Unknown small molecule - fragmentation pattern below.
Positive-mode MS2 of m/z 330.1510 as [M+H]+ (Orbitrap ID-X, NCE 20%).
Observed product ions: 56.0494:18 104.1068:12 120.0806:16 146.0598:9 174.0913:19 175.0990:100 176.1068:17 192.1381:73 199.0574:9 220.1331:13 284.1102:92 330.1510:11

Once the [M+H]+ adduct is accounted for, M = 330.1510 - 1.0073 = 329.1437 Da.
How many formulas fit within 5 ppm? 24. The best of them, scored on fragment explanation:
C12H20FN7OS +1.0 ppm, 97%
C9H21F2N7O2S -2.5 ppm, 94%
C19H23NO2S -3.7 ppm, 100%
In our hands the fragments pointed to C19H23NO2S: -3.7 ppm, RDBE 9.
Assign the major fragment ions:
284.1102 C17H18NOS+, loss of ethanol (C2H6O)
220.1331 C13H18NO2+, loss of C6H6S
192.1381 C12H18NO+, loss of C7H6OS
176.1068 C11H14NO+, loss of C8H10OS
175.0990 C11H13NO+, loss of C8H11OS
174.0913 C11H12NO+, loss of C8H12OS
120.0806 C8H10N+, loss of C11H14O2S
104.1068 C5H14NO+, loss of C14H10OS
56.0494 C3H6N+, loss of C16H18O2S
Assign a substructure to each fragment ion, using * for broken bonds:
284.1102 *CCCNC(=O)C(Sc1ccccc1)c1ccccc1
220.1331 *C(C(=O)NCCCOCC)c1ccccc1
176.1068 *CCCNC(=O)C(*)c1ccccc1
175.0990 *CCCNC(=O)C(*)c1ccccc1
Pretty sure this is CCOCCCNC(=O)C(Sc1ccccc1)c1ccccc1 - formula checks out as C19H23NO2S.
